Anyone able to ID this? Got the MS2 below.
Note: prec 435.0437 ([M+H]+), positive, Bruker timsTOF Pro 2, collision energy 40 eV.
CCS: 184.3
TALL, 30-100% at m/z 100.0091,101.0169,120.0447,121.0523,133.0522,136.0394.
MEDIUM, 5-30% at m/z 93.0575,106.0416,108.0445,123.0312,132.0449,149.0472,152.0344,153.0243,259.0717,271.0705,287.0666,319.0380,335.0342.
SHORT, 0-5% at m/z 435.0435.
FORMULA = C17H14N4O6S2
SMILES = O=C(COc1ccc([N+](=O)[O-])cc1)Nc1ccc(S(=O)(=O)Nc2nccs2)cc1
